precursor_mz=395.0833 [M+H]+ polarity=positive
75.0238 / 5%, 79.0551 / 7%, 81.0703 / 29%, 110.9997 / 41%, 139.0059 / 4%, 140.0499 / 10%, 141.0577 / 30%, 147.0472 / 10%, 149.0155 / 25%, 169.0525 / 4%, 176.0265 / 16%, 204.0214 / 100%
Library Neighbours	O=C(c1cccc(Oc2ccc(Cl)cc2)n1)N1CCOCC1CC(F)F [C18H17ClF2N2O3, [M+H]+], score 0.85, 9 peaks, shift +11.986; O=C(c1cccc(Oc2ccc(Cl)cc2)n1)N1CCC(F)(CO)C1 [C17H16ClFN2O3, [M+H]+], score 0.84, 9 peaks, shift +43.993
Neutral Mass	394.0754
Candidate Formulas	C18H19ClN2O4S (+1.6 ppm), C16H12F6N2O3 (+2.1 ppm), C13H19ClF4N2O3S (+4.9 ppm), C14H21Cl2N4O3P (+8.1 ppm); 211 CHNOPSFCl formulas within 10 ppm
Formula	C18H19ClN2O4S
Smiles	O=C(NCC1CCS(=O)(=O)CC1)c1cccc(Oc2ccc(Cl)cc2)n1
Instrument	Bruker timsTOF Pro 2
Collision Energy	60 eV
Ccs	196.6
